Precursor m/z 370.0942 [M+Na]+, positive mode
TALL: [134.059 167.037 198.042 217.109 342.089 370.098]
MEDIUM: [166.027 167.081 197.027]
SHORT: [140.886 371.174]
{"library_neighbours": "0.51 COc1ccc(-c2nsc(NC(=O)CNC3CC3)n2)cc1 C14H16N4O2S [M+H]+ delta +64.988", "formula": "C15H17N5O3S", "smiles": "O=C1NCCCCC1Sc1nnnn1-c1ccc2c(c1)OCCO2", "name": "3-{[1-(2,3-dihydro-1,4-benzodioxin-6-yl)-1H-1,2,3,4-tetrazol-5-yl]sulfanyl}azepan-2-one", "instrument": "Bruker timsTOF Pro 2", "collision_energy": "20/40/60 eV combined", "ccs": "261.5"}
